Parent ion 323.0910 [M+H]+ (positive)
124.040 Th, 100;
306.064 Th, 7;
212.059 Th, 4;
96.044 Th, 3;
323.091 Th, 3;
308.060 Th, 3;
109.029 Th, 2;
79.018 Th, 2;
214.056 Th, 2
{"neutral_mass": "322.0833", "candidate_formulas": "C14H15ClN4O3 (+1.4 ppm), C11H16ClFN4O4 (-2.1 ppm), C7H20ClFN6OS2 (+7.7 ppm); 85 CHNOPSFCl formulas within 10 ppm", "formula": "C14H15ClN4O3", "fragments": "306.064 C14H13ClN3O3+; 212.059 C9H11ClN3O+; 124.040 C6H6NO2+", "rdbe": "9", "smiles": "CC(C)c1ncc(Cl)c(C(=O)NCc2ccc(C(N)=O)o2)n1", "instrument": "Bruker timsTOF Pro 2", "collision_energy": "20 eV", "ccs": "168.1"}
